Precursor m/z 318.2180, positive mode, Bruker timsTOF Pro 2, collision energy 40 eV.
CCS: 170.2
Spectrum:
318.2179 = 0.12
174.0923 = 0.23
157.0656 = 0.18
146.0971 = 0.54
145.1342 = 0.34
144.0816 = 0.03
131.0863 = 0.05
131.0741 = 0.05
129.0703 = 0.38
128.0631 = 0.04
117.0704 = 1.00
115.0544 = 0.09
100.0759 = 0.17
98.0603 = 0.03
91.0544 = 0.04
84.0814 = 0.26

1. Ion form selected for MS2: [M+H]+
2. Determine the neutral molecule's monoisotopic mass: 317.2103
3. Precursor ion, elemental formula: C18H28N3O2+
4. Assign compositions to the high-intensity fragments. 174.0923 C11H12NO+, 157.0656 C11H9O+, 146.0971 C10H12N+, 145.1342 C7H17N2O+, 129.0703 C10H9+, 117.0704 C9H9+, 100.0759 C5H10NO+, 84.0814 C5H10N+
5. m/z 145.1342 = C7H17N2O+
6. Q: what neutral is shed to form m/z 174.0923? C7H16N2O
7. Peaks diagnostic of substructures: 100.0759 = methylene-morpholinium, 91.0544 = benzyl/tropylium
8. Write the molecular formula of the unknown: C18H27N3O2
9. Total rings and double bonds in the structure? 7
10. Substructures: amide, secondary amine, tertiary amine, benzene ring, morpholine
11. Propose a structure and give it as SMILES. CN(C)CC1CN(C(=O)Cc2cccc3c2CCNC3)CCO1
